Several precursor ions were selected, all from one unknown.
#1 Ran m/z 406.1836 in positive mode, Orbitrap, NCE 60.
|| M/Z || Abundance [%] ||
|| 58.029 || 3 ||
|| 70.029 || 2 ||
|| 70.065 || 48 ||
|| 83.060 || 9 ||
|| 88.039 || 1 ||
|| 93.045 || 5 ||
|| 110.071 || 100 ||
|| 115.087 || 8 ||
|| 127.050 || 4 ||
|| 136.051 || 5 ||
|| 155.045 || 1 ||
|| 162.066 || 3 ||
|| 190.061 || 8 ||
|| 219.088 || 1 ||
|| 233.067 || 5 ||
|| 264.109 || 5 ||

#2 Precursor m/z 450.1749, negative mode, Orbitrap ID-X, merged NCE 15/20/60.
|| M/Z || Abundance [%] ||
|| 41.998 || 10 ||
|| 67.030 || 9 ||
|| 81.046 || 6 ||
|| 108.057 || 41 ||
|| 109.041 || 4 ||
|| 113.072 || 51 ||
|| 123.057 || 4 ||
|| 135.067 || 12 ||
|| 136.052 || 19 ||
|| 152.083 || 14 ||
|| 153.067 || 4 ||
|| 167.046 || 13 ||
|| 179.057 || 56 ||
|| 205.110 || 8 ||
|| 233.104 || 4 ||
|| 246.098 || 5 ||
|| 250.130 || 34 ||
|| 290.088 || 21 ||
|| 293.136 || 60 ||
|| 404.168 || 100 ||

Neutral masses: 405.1763 from 406.1836 as [M+H]+; 405.1767 from 450.1749 as [M+HCOO]-.
Q: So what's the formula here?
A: C17H23N7O5
Q: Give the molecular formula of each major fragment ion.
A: from the [M+H]+ precursor, 190.061 C9H8N3O2+, 115.087 C5H11N2O+, 110.071 C5H8N3+, 83.060 C4H7N2+, 70.065 C4H8N+
Q: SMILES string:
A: CN1C(=O)CC(C(=O)NC(Cc2cnc[nH]2)C(=O)N2CCCC2C(N)=O)NC1=O
Q: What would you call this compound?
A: Taltirelin
